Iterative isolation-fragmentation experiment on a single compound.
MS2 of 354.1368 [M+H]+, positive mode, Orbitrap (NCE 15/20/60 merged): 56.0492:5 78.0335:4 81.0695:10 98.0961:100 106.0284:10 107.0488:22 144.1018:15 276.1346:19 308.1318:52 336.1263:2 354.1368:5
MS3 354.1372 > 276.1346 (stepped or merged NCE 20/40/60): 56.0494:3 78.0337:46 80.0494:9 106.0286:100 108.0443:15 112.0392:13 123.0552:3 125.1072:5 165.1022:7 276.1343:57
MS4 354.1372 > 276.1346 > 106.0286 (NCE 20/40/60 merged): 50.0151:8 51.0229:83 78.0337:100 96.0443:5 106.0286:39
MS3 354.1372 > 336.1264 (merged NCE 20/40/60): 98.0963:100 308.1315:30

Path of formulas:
C17H24NO5S+ -(H2O)-> C17H22NO4S+
Question: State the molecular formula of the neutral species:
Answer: C17H23NO5S
Question: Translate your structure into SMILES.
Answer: CCS(=O)(=O)c1ccc(CC(=O)NC2(C(=O)O)CCCCC2)cc1
